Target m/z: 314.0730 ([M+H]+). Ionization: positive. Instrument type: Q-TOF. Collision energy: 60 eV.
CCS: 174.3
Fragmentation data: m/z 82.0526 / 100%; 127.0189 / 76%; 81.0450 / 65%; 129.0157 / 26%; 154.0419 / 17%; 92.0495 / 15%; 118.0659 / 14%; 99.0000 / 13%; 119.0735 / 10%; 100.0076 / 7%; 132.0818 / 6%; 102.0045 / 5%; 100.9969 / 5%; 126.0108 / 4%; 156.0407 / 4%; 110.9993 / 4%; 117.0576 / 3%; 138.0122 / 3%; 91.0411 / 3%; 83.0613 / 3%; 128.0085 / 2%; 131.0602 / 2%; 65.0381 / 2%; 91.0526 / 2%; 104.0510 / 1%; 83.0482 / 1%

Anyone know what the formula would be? C13H16ClN3O2S
Contained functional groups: aniline nitrogen, sulfonamide, benzene ring, pyrazole, aryl chloride
SMILES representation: CC(C)N(c1ccc(Cl)cc1)S(=O)(=O)c1cnn(C)c1
